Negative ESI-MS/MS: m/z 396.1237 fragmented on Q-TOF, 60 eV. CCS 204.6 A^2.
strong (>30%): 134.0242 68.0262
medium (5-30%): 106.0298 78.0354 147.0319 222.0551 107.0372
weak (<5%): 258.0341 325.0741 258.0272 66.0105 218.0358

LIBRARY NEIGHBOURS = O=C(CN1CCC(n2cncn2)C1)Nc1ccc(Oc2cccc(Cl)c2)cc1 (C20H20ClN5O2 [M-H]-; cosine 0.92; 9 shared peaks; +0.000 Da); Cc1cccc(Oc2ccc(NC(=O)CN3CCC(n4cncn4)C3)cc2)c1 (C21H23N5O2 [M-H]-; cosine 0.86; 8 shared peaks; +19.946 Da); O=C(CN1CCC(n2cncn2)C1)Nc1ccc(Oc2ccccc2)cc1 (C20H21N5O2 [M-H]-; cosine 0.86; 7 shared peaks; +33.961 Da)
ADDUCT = [M-H]-
CANDIDATE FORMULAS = C20H20ClN5O2 (+1.1 ppm), C13H23N3O11 (-5.7 ppm), C16H26Cl2FN3O3 (-6.4 ppm); 136 CHNOPSFCl formulas within 10 ppm
FORMULA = C20H20ClN5O2
PRECURSOR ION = C20H19ClN5O2-
GROUPS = amide; tertiary amine; benzene ring; pyrrolidine; aryl chloride
SMILES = O=C(CN1CCC(n2cncn2)C1)Nc1ccc(Oc2ccccc2Cl)cc1
